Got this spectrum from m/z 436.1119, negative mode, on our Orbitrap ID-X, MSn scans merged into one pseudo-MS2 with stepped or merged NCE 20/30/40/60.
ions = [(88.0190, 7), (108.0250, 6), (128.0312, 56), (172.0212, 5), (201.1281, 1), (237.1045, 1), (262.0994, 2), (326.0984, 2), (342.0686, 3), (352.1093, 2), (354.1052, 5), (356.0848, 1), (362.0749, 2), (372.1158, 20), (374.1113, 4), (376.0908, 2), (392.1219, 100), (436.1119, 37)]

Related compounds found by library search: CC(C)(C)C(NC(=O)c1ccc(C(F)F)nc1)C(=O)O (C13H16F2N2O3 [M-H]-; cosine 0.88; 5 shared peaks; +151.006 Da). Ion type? [M-H]-. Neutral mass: 437.1205. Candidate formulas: C14H20FN5O10 (-0.6 ppm), C11H20F4N7O5P (-1.8 ppm), C13H23F4N5O3S2 (+3.0 ppm), C22H22ClF2NO4 (-3.1 ppm), C18H17F6N3O3 (+4.0 ppm); 122 CHNOPSFCl formulas within 5 ppm. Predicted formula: C22H22ClF2NO4. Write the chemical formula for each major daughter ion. 392.1219 C21H21ClF2NO2-, 372.1158 C21H20ClFNO2-, 128.0312 C6H4F2N-. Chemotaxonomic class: Anilides. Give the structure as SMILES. CC1(C)CCC(C)(C)c2c1cc(C(=O)Nc1cc(F)c(C(=O)O)c(F)c1)c(O)c2Cl.
